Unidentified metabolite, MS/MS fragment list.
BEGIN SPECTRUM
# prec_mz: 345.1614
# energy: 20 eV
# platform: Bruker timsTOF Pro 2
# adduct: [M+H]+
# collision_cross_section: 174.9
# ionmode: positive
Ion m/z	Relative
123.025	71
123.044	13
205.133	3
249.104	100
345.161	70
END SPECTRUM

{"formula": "C19H21FN2O3", "smiles": "N1(C(=O)c2ccc(CC)o2)CCCN(C(=O)c2ccccc2F)CC1"}
